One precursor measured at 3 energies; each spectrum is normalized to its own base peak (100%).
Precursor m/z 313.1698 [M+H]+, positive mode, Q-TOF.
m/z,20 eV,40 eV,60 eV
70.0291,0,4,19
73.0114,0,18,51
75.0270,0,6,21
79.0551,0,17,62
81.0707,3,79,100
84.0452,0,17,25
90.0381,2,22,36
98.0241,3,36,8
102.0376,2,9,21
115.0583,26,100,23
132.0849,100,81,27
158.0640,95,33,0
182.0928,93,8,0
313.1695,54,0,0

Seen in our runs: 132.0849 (C6H14NS+) tops the low-energy scan, 81.0707 (C6H9+) tops the high-energy scan.
Suggest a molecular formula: C14H24N4O2S. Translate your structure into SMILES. CC1CN(C(=O)NCCc2nc(C(C)C)no2)CC(C)S1. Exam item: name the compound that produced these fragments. 2,6-dimethyl-N-{2-[3-(propan-2-yl)-1,2,4-oxadiazol-5-yl]ethyl}thiomorpholine-4-carboxamide.
